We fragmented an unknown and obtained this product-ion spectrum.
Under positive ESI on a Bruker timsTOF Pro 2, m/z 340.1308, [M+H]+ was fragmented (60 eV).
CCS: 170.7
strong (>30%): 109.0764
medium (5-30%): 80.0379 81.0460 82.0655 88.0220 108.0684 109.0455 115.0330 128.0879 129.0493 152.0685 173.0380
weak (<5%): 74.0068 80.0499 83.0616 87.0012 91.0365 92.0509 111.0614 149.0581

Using [M+H]+, the arithmetic 340.1308 - 1.0073 gives 339.1235 Da for M.
A 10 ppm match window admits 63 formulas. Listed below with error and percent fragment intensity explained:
C13H20F3N3O2S +2.0 ppm, 100%
C9H19FN7O4P +4.4 ppm, 96%
C16H19F2N3OS +5.4 ppm, 96%
C13H15F2N7O2 -5.9 ppm, 95%
Anyone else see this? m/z 88.0220 fits C3H6NS+ from C13H20F3N3O2S but nothing from C9H19FN7O4P.
Since C13H20F3N3O2S explains more fragment intensity than any rival, it was chosen (+2.0 ppm, RDBE 4).
Explained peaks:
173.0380 C6H9N2O2S+, loss of C7H12F3N
152.0685 C6H9F3N+, loss of C7H12N2O2S
109.0764 C6H9N2+, loss of C7H12F3NO2S
108.0684 C6H8N2+, loss of C7H13F3NO2S
82.0655 C5H8N+, loss of C8H13F3N2O2S
The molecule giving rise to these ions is C(C)n1cc(S(=O)(=O)N2CCC(C(F)(F)F)C2(C)C)nc1C (C13H20F3N3O2S).
